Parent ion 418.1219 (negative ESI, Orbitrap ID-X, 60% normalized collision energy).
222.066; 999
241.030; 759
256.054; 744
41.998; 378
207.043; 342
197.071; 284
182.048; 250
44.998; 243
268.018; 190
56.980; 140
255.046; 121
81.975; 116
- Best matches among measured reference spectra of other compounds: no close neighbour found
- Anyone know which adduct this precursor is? [M-H]-
- Formulas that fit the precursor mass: C26H17F4N (-1.3 ppm), C16H31Cl2NO5S (-2.0 ppm), C23H21N3O3S (-2.8 ppm), C17H26ClF4NO2S (-4.1 ppm); 96 CHNOPSFCl formulas within 5 ppm
- Assigned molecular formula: C23H21N3O3S
- Precursor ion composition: C23H20N3O3S-
- Contained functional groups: amide; lactam; methoxy; benzene ring; pyridine
- Structure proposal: COc1cccc(CCC(=O)Nc2ccc3c(c2)Sc2ncccc2C(=O)N3C)c1
- Identify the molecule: 3-(3-methoxyphenyl)-N-(6-methyl-5-oxo-5,6-dihydropyrido[2,3-b][1,5]benzothiazepin-9-yl)propanamide
